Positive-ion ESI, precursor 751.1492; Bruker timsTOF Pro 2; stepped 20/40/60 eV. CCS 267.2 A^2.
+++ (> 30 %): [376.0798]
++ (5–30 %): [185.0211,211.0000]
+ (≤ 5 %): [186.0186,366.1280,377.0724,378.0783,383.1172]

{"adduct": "[2M+H]+", "formula": "C17H17N3O3S2", "fragments": "211.0000 C8H7N2OS2+", "groups": "amide; benzene ring; thiophene; thiazole", "smiles": "CN(C)c1nc2sc(C(=O)Nc3ccc4c(c3)OCCCO4)cc2s1"}
